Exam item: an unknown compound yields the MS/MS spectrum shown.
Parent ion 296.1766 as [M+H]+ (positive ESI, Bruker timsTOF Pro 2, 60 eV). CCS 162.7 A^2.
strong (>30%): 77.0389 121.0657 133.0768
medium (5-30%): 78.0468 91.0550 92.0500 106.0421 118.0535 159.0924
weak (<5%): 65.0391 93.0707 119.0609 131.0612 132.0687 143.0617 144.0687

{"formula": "C18H21N3O", "smiles": "COc1ccc(CNC(C)c2nc3ccccc3n2C)cc1"}
